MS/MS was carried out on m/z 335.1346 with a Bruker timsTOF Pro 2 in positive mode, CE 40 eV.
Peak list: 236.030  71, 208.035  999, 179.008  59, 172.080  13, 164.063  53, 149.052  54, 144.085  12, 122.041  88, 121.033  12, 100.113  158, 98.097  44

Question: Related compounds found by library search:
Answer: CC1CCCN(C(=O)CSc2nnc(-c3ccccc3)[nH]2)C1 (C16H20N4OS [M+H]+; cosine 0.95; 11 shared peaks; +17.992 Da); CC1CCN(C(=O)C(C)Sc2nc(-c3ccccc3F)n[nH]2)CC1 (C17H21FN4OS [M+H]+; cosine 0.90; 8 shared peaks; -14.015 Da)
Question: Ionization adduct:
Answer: [M+H]+
Question: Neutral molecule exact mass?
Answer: 334.1264
Question: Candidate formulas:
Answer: C10H19ClN8O3 (+1.4 ppm), C16H19FN4OS (+2.9 ppm), C14H21F2N2O3P (+4.6 ppm), C8H23FN6O3S2 (+4.8 ppm), C13H25F3O2S2 (+7.5 ppm); 62 CHNOPSFCl formulas within 10 ppm
Question: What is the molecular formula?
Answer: C16H19FN4OS
Question: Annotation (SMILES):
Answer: O=C(CSc1nnc(-c2ccccc2F)[nH]1)N1CCCCCC1
